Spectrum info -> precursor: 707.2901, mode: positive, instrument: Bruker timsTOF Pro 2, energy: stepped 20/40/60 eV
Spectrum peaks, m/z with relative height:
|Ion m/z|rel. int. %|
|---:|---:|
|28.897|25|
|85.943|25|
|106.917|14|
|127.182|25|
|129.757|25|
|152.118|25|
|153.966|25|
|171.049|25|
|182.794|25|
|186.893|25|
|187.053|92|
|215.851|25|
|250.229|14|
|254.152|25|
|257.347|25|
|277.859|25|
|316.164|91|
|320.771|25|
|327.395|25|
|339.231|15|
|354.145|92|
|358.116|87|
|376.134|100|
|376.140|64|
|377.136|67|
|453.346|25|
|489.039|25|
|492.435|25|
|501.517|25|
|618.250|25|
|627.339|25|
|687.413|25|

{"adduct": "[2M+H]+", "formula": "C16H23N3O4S", "rdbe": "7", "smiles": "C(C)(=O)NC(C(=O)Nc1nc(C)c(C(=O)OCC)s1)C1CCCC1"}
